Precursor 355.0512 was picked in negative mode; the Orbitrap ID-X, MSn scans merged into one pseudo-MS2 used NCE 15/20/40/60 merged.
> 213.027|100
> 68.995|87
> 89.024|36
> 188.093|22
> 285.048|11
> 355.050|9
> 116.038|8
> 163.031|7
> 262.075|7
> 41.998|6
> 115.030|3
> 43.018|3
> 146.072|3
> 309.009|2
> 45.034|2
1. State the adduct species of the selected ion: [M-H]-
2. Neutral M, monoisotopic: 356.0596
3. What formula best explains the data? C13H10F6N2O3
4. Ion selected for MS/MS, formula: C13H9F6N2O3-
5. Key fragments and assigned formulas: 116.038 C7H4N2-, 115.030 C7H3N2-, 68.995 CF3-, 41.998 CNO-
6. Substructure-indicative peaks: 41.998 = cyanate
7. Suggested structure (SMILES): CCOC(=O)N1C(=O)c2ccccc2NC1(C(F)(F)F)C(F)(F)F
